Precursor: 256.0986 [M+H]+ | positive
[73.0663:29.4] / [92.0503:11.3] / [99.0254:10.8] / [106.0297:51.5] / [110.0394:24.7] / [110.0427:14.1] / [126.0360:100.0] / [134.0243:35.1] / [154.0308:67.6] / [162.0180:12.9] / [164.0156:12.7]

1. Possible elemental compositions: C12H14FNO4 (+2.5 ppm), C13H10FN5 (-2.7 ppm), C15H13NO3 (+7.0 ppm), C13H15F2NS (+7.8 ppm), C12H15ClFN3 (-9.9 ppm); 18 CHNOPSFCl formulas within 10 ppm
2. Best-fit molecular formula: C12H14FNO4
3. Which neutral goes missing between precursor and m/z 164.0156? C4H12O2
4. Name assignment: 3-fluoro-4-(2-methoxybutanamido)benzoic acid
5. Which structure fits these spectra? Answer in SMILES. CCC(OC)C(=O)Nc1ccc(C(=O)O)cc1F
6. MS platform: Bruker timsTOF Pro 2
7. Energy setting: 40 eV
8. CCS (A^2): 156.5
